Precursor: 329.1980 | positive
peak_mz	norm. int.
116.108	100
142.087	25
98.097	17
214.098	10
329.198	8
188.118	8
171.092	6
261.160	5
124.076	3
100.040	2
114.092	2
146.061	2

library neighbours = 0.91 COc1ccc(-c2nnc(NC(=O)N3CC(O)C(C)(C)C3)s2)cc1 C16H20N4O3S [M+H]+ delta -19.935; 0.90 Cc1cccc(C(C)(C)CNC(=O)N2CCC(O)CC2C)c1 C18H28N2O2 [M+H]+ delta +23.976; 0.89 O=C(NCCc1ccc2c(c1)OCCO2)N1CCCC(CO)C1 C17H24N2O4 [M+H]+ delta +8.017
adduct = [M+H]+
neutral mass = 328.1899
formula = C18H24N4O2
smiles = CC1CC(O)CCN1C(=O)NCc1cccc(Cn2cccn2)c1
name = (2S,4S)-4-hydroxy-2-methyl-N-({3-[(1H-pyrazol-1-yl)methyl]phenyl}methyl)piperidine-1-carboxamide
instrument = Bruker timsTOF Pro 2
collision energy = 20 eV
ccs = 177.7
